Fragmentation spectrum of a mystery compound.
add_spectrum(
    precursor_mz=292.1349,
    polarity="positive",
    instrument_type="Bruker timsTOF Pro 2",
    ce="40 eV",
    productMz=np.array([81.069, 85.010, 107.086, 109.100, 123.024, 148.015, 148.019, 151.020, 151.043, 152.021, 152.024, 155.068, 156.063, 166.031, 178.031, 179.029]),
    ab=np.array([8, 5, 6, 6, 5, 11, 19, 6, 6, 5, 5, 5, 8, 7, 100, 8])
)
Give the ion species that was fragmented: [M+H]+. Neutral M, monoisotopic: 291.1271. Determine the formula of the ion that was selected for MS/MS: C16H19FNO3+. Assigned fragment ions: 156.063 C7H10NO3+; 151.043 C8H6FNO+; 109.100 C8H13+; 107.086 C8H11+; 81.069 C6H9+. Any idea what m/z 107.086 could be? C8H11+. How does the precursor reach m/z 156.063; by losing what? C9H9F. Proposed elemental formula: C16H18FNO3. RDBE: 8. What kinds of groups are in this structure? imide, alcohol, benzene ring, aryl fluoride. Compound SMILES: c1cc(F)cc2c1C(=O)N(CC(O)CC1CCCC1)C2=O. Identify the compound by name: 2-(3-cyclopentyl-2-hydroxypropyl)-5-fluoro-2,3-dihydro-1H-isoindole-1,3-dione.
